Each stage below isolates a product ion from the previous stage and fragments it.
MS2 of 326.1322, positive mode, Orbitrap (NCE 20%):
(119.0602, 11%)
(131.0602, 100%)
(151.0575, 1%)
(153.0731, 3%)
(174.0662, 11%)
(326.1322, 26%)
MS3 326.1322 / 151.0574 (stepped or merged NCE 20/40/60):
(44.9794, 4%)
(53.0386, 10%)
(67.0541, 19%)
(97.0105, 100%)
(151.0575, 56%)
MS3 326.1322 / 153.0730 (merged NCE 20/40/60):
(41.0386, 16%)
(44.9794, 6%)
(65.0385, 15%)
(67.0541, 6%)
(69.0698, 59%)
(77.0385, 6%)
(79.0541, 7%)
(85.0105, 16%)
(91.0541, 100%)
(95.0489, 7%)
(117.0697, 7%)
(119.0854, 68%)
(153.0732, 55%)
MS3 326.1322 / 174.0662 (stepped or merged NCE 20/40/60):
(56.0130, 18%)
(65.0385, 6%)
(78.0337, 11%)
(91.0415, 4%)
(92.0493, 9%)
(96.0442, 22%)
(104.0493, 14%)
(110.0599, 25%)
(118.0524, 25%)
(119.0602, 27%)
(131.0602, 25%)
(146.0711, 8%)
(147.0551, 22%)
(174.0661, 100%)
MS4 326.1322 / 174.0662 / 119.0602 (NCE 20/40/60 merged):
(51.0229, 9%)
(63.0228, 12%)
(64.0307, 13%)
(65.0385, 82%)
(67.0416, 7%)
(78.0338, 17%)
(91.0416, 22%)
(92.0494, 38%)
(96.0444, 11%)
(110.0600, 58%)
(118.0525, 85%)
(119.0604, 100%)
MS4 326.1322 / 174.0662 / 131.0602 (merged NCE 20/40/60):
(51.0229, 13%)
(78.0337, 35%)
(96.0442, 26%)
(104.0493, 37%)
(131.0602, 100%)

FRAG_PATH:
C18H20N3OS+, minus C9H9N3O gives C9H11S+
C18H20N3OS+, minus C9H7N3O gives C9H13S+
C18H20N3OS+, minus C9H12S gives C9H8N3O+, minus C2HNO gives C7H7N2+
C18H20N3OS+, minus C9H12S gives C9H8N3O+, minus CHNO gives C8H7N2+
{"adduct": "[M+H]+", "formula": "C18H19N3OS", "smiles": "O=C(NCc1cnn2ccccc12)C1(c2cccs2)CCCC1"}
